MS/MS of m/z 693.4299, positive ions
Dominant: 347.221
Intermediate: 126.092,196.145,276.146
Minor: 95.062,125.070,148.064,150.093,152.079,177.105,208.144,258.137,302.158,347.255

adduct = [2M+H]+
formula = C17H26N6O2
precursor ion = C34H53N12O4+
fragments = 276.146 C13H18N5O2+, 196.145 C10H18N3O+, 126.092 C7H12NO+
name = N-{[(2S,3S)-4-ethyl-3-(1-methyl-1H-imidazol-5-yl)morpholin-2-yl]methyl}-2-(5-methyl-1H-pyrazol-3-yl)acetamide
smiles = CCN1CCOC(CNC(=O)Cc2cc(C)[nH]n2)C1c1cncn1C
instrument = Bruker timsTOF Pro 2
collision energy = stepped 20/40/60 eV
